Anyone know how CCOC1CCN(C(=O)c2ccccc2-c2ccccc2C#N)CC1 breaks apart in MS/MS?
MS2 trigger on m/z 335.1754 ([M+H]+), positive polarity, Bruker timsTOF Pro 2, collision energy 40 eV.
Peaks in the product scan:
strong (>30%): 178.066 [C13H8N+] 206.061 [C14H8NO+]
medium (5-30%): 151.055 [C12H7+]
